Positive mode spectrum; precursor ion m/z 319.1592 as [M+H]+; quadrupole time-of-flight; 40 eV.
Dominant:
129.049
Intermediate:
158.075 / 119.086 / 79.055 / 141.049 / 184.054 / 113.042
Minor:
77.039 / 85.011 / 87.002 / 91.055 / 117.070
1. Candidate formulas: C16H22N4OS (+1.5 ppm), C11H17F3N8 (-2.8 ppm), C14H24FN2O3P (+3.4 ppm), C18H23ClN2O (+6.4 ppm), C9H23FN4O7 (-9.9 ppm); 33 CHNOPSFCl formulas within 10 ppm
2. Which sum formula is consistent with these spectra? C16H22N4OS
3. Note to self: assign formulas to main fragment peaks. 158.075 C6H12N3S+, 141.049 C6H9N2S+, 129.049 C5H9N2S+, 119.086 C9H11+, 79.055 C6H7+
4. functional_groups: urea; benzene ring
5. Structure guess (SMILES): Cc1ccccc1CCNC(=O)NCc1nnc(C(C)C)s1
